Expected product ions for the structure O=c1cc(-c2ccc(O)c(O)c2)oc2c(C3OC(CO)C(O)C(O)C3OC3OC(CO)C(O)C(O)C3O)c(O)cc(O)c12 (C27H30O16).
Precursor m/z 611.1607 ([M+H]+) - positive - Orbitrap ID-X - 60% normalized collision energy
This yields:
61.0280 8 C2H5O2+
85.0279 7 C4H5O2+
97.0280 5 C5H5O2+
137.0229 7 C7H5O3+
195.0284 5
217.0494 3
259.0600 3 C14H11O5+
287.0550 19 C15H11O6+
299.0550 66 C16H11O6+
300.0629 24 C16H12O6+
311.0553 20 C17H11O6+
313.0708 11 C17H13O6+
325.0707 7 C18H13O6+
329.0656 100 C17H13O7+
339.0862 16
341.0656 5 C18H13O7+
353.0654 18 C19H13O7+
367.0805 3 C20H15O7+
395.0760 3 C21H15O8+
413.0863 4 C21H17O9+
